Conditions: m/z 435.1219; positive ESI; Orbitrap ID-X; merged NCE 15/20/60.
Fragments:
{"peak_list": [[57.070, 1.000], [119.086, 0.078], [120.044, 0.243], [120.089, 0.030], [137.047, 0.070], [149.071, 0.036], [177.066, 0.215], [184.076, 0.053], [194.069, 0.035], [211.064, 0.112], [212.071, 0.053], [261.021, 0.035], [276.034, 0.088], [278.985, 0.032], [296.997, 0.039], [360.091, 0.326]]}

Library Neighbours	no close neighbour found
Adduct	[M+H]+
Formula	C20H22N2O7S
Precursor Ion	C20H23N2O7S+
Name	Sivelestat
Smiles	CC(C)(C)C(=O)Oc1ccc(S(=O)(=O)Nc2ccccc2C(=O)NCC(=O)O)cc1
